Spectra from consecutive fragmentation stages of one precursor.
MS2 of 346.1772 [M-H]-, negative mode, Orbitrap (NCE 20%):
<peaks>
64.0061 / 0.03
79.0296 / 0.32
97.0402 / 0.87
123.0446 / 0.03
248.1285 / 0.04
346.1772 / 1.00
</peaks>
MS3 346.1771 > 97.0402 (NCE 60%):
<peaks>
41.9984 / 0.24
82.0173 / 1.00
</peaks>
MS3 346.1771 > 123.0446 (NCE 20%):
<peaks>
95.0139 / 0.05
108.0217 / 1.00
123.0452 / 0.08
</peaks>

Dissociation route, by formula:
C18H24N3O4- -(C14H19NO3)-> C4H5N2O-
C18H24N3O4- -(C11H17N3O2)-> C7H7O2-
Formula	C18H25N3O4
Smiles	CCCCOc1ccc(C(C)NC(=O)c2cc(=O)[nH]n2C)cc1OC
